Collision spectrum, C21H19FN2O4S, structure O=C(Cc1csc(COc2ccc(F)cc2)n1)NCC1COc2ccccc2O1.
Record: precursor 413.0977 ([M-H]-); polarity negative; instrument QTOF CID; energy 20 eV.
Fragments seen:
109.0300 22 C6H5O2-
111.0250 39 C6H4FO-
164.0715 17 C9H10NO2-
181.0143 3
188.0506 3
222.0396 19 C11H9FNOS-
265.0454 3 C12H10FN2O2S-
301.0657 30 C15H13N2O3S-
413.0989 100 C21H18FN2O4S-
Ion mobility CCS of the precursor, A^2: 206.6
